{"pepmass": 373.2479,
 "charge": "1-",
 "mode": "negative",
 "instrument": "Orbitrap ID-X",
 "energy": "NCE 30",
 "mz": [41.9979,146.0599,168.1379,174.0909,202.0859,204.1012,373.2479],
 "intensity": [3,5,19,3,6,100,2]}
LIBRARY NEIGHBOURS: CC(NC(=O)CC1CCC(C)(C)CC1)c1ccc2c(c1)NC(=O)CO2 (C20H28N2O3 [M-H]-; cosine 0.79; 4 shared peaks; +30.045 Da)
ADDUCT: [M-H]-
NEUTRAL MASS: 374.2569
FORMULA: C22H34N2O3
FRAGMENTS: 204.1012 C12H14NO2-, 202.0859 C12H12NO2-, 168.1379 C10H18NO-
GROUPS: amide, alcohol, benzene ring
SMILES: CC(CO)NC(=O)C(Cc1ccccc1)NC(=O)C1CCC(C(C)C)CC1
